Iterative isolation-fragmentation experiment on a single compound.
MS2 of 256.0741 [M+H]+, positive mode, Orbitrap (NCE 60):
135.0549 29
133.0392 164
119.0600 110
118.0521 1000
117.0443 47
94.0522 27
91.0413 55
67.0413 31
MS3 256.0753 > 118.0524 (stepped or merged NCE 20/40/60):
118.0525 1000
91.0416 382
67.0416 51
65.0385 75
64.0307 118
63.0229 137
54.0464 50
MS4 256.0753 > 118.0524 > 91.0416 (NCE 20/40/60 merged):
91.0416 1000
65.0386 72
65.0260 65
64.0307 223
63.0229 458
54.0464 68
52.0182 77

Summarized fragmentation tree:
C10H14N3O3S+ -(C3H8NO3S)-> C7H6N2+ -(CHN)-> C6H5N+
{"formula": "C10H13N3O3S", "smiles": "CC(O)CNS(=O)(=O)c1c[nH]c2ncccc12"}
